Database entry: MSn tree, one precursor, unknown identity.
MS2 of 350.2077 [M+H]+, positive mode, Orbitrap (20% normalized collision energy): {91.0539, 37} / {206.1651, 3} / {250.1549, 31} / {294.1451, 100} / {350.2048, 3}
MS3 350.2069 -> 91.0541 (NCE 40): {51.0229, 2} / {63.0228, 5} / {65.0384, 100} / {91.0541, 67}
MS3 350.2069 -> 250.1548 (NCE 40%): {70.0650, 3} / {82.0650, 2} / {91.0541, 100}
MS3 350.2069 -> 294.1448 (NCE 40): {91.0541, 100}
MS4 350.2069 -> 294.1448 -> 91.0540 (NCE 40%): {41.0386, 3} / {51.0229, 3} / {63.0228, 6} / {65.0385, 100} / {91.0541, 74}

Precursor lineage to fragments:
C18H28N3O4+ -(C11H21N3O4)-> C7H7+
C18H28N3O4+ -(C5H8O2)-> C13H20N3O2+
C18H28N3O4+ -(C4H8)-> C14H20N3O4+ -(C7H13N3O4)-> C7H7+
Formula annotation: C18H27N3O4
Resolved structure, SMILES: CC(C)(C)OC(=O)N1CCC(NC(=O)OCc2ccccc2)C(N)C1
